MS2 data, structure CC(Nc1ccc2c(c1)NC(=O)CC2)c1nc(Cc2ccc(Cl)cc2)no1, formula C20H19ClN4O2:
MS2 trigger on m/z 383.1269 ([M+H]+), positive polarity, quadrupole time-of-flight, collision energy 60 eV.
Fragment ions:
strong (>30%): 119.073 189.103
medium (5-30%): 117.058 118.065 125.016 130.065 132.068 133.076 134.084 135.092 147.068 147.092 161.071 162.079 175.087
Collision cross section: 181.3
